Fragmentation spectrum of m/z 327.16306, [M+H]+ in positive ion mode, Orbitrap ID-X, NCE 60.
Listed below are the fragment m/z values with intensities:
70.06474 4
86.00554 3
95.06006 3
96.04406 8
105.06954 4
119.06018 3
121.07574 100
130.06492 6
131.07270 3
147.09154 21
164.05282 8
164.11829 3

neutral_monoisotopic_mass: 326.1565
Molecular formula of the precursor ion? C18H23N4S+
Write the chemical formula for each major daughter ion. 164.05282 C9H10NS+; 147.09154 C9H11N2+; 130.06492 C9H8N+; 121.07574 C7H9N2+; 105.06954 C8H9+
The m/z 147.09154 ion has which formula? C9H11N2+
Loss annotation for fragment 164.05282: C9H13N3
Composition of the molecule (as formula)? C18H22N4S
Determine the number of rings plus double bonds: 10
Which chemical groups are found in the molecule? aniline nitrogen; benzene ring; pyridine; piperazine
Which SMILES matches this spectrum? S=C(Nc1ccc(C)cc1C)N1CCN(c2ccccn2)CC1
